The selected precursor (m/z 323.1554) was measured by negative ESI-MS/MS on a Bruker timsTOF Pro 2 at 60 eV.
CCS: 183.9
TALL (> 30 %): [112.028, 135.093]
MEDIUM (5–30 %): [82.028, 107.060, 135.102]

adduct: [M-H]-
formula: C15H24N4O2S
fragments: 135.093 C8H11N2-; 112.028 C4H4N2O2-; 107.060 C6H7N2-; 82.028 C4H4NO-
rdbe: 6
name: (2S)-N-methyl-2-({8-methyl-5H,6H,7H,8H-imidazo[1,2-a]pyridin-3-yl}formamido)-4-(methylsulfanyl)butanamide
smiles: CNC(=O)C(CCSC)NC(=O)c1cnc2n1CCCC2C
